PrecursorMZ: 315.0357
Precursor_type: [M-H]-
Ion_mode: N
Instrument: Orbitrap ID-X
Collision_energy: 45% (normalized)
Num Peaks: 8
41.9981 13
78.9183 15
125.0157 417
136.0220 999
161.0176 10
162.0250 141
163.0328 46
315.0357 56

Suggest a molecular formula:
C16H13ClN2OS
Which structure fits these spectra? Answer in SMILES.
N#Cc1c(NC(=O)Cc2ccc(Cl)cc2)sc2c1CCC2
